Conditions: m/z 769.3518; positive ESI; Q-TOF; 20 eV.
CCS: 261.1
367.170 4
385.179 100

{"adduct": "[2M+H]+", "formula": "C18H28N2O5S", "fragments": "385.179 C18H29N2O5S+"}
